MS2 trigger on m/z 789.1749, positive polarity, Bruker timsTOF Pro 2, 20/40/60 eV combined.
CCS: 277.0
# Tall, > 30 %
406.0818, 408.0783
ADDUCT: [2M+Na]+
NEUTRAL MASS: 383.0924
FORMULA: C21H18ClNO4
